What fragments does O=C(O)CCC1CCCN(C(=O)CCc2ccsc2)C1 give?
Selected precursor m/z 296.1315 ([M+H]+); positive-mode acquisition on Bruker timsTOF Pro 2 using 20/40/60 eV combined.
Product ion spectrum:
strong (>30%): 140.108 96.081 97.011 158.118 296.132
medium (5-30%): 111.027
weak (<5%): 77.039 81.057
Ion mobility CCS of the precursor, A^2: 166.7
